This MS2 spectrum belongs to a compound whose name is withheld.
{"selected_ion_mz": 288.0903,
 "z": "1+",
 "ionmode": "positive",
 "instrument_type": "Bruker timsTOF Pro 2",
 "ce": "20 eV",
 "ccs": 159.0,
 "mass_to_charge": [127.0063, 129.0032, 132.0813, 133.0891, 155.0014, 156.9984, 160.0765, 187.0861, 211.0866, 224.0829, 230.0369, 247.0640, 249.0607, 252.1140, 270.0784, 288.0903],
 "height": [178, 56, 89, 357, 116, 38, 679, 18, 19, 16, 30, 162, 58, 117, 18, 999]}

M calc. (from [M+H]+): 288.0903 - 1.0073 = 287.0830 Da
Mass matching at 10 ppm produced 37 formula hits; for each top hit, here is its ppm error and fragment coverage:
C10H11F2N5O3 +0.1 ppm, 83%
C7H16Cl2FN7 +0.7 ppm, 81%
C15H14ClN3O +1.7 ppm, 88%
C14H14N3O2P +2.3 ppm, 83%
A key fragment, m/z 252.1140, matches C15H14N3O+ derived from C15H14ClN3O and has no counterpart in C10H11F2N5O3.
C15H14ClN3O was retained as the molecular formula: +1.7 ppm, RDBE 10, best fragment agreement.
Annotated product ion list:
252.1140 C15H14N3O+, loss of hydrogen chloride (ClH)
160.0765 C10H10NO+, loss of C5H5ClN2
155.0014 C6H4ClN2O+, loss of C9H11N
133.0891 C9H11N+, loss of C6H4ClN2O
132.0813 C9H10N+, loss of C6H5ClN2O
127.0063 C5H4ClN2+, loss of C10H11NO
Each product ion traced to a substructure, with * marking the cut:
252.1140 *c1cnc(C)nc1C(=O)N1CCCc2ccccc21
160.0765 *C(=O)N1CCCc2ccccc21
155.0014 *C(=O)c1nc(C)ncc1Cl
133.0891 *N1CCCc2ccccc21
Spectrum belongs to 1-(5-chloro-2-methylpyrimidine-4-carbonyl)-1,2,3,4-tetrahydroquinoline (C15H14ClN3O); structure given as Cc1ncc(Cl)c(C(=O)N2CCCc3ccccc32)n1.
